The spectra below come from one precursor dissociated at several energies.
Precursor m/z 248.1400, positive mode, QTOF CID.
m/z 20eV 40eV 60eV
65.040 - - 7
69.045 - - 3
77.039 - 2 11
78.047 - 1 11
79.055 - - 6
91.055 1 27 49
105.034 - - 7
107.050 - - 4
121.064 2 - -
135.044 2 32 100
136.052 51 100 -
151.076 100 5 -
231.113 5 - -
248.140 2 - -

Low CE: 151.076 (C9H11O2+) most intense. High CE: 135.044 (C8H7O2+) most intense.
Precursor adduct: [M+H]+
What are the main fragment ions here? 151.076 C9H11O2+, 135.044 C8H7O2+, 91.055 C7H7+, 78.047 C6H6+, 77.039 C6H5+
What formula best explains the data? C13H17N3O2
What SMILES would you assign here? C(NCc1ncc[nH]1)c1cccc(OC)c1OC
Can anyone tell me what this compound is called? [(2,3-dimethoxyphenyl)methyl][(1H-imidazol-2-yl)methyl]amine
